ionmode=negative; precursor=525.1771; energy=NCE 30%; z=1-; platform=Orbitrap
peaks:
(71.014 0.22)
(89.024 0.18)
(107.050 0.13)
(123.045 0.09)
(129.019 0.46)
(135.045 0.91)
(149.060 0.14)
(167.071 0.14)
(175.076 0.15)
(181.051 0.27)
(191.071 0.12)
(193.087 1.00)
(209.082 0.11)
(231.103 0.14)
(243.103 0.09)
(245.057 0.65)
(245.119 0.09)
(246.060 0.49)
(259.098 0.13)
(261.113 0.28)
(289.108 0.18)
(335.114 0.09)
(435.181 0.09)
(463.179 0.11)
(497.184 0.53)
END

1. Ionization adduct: [M-H]-
2. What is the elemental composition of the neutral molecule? C28H30O10
3. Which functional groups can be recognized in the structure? lactone, ketone, alcohol, epoxide
4. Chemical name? Physalin F
5. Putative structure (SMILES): CC12CC3OC(=O)C1COC14OC5(C2C1=O)C(O)(CCC1C4CC2OC24CC=CC(=O)C14C)C(=O)OC35C
